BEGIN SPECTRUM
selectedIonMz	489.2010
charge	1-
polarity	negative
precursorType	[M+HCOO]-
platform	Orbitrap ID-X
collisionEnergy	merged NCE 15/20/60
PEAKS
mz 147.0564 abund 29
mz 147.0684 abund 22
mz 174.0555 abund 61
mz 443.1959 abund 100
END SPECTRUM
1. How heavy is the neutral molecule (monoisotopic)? 444.2022
2. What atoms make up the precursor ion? C24H25N8O4-
3. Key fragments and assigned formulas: 443.1959 C23H23N8O2-; 147.0564 C8H7N2O-
4. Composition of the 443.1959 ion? C23H23N8O2-
5. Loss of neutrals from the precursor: CH2O2 (formic acid from the adduct) to 443.1959
6. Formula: C23H24N8O2
7. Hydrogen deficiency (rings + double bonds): 16
8. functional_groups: amide, benzene ring, imidazole, pyrazole
9. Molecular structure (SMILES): O=C(Nc1ccc2[nH]nc(NC(=O)C3CCn4ccnc4C3)c2c1)C1CCn2ccnc2C1
